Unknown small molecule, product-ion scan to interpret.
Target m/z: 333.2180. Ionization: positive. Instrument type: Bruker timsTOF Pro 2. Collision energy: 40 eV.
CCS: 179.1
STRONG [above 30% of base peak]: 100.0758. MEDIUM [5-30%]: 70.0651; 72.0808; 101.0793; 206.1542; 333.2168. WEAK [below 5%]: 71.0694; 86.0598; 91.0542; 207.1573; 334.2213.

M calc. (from [M+H]+): 333.2180 - 1.0073 = 332.2107 Da
There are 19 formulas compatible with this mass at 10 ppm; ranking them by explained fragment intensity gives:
C13H29N6O2P +5.3 ppm, 94%
C12H25FN8O2 +6.8 ppm, 94%
C19H28N2O3 +2.2 ppm, 93%
Equal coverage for C19H28N2O3 and C13H29N6O2P in the MS/MS; the formula we report is C19H28N2O3 (+2.2 ppm, RDBE 7).
MS2 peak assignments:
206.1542 C13H20NO+, loss of C6H9NO2
100.0758 C5H10NO+, loss of C14H19NO2; methylene-morpholinium
91.0542 C7H7+, loss of C12H22N2O3; benzyl/tropylium
72.0808 C4H10N+, loss of C15H19NO3
70.0651 C4H8N+, loss of C15H21NO3; pyrrolinium (proline/pyrrolidine immonium)
Candidate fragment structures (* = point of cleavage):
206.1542 *N1CCC(OCCCc2ccccc2)C1
100.0758 *C1CN(C)CCO1
91.0542 *Cc1ccccc1
72.0808 *CCN(C)C*
Pretty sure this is 4-methyl-2-[3-(3-phenylpropoxy)pyrrolidine-1-carbonyl]morpholine, C19H28N2O3, SMILES c1ccc(CCCOC2CCN(C(=O)C3CN(C)CCO3)C2)cc1.
